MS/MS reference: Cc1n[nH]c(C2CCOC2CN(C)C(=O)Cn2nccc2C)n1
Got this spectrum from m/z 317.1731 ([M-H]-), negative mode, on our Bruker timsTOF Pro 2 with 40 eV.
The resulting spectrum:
108.0551 87 C5H6N3-
121.0652 37
122.0712 91 C6H8N3-
134.0712 62 C7H8N3-
135.0801 22
149.0834 32 C7H9N4-
152.0811 30 C7H10N3O-
165.1146 131 C8H13N4-
177.1149 67 C9H13N4-
195.1246 999 C9H15N4O-
Ion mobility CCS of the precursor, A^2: 199.2
